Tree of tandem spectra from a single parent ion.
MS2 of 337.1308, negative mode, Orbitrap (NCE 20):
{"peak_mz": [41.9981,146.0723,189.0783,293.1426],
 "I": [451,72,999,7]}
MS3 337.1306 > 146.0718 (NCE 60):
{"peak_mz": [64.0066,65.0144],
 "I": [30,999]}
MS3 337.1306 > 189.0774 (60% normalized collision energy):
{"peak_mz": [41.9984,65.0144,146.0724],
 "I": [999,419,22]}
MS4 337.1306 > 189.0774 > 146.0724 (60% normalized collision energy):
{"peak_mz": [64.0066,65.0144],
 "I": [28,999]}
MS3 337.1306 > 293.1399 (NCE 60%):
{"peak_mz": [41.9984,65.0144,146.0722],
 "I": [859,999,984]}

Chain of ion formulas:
C18H17N4O3- -(C10H9NO3)-> C8H8N3-
C18H17N4O3- -(C9H8O2)-> C9H9N4O- -(CHNO)-> C8H8N3-
C18H17N4O3- -(CO2)-> C17H17N4O-
What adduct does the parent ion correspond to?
[M-H]-
Anyone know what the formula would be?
C18H18N4O3
Proposed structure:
Cc1cc(C)n2ncc(C(=O)NCC(C(=O)O)c3ccccc3)c2n1
